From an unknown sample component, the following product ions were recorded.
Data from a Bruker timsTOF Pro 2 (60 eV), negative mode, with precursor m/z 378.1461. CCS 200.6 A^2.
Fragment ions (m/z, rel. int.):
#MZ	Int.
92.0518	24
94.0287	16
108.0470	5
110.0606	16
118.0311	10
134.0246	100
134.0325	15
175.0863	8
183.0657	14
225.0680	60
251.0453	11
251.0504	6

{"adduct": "[M-H]-", "formula": "C21H21N3O4", "rdbe": "13", "groups": "amide, methoxy, benzene ring", "smiles": "COc1cccc(NC(=O)c2cccc(NC(=O)Cc3c(C)noc3C)c2)c1"}
